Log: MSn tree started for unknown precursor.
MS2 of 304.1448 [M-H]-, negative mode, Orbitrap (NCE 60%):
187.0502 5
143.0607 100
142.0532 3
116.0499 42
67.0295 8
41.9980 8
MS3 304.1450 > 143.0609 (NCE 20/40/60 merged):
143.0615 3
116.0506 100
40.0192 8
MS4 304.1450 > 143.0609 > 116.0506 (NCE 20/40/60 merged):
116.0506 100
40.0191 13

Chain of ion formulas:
C19H18N3O- -(C10H11NO)-> C9H7N2- -(CHN)-> C8H6N-
{"formula": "C19H19N3O", "smiles": "CC(C)c1cccc(NC(=O)c2ccc(-n3cccn3)cc2)c1"}
